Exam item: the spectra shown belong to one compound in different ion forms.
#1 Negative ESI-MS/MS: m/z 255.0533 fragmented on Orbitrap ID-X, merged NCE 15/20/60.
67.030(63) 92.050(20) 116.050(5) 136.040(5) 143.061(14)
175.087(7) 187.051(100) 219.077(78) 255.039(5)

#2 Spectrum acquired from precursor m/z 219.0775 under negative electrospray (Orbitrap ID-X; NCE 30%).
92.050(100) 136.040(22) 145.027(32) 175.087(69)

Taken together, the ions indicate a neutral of 220.0839 from 255.0533 as [M+Cl]-, 220.0848 from 219.0775 as [M-H]-.
Question: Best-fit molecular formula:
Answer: C11H12N2O3
Question: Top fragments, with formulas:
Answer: from the [M+Cl]- precursor, 219.077 C11H11N2O3-, 187.051 C10H7N2O2-, 143.061 C9H7N2-, 92.050 C6H6N-, 67.030 C3H3N2-
Question: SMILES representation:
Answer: C1CC1NC(=O)Nc1ccc(C(=O)O)cc1
Question: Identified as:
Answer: 4-[(cyclopropylcarbamoyl)amino]benzoic acid
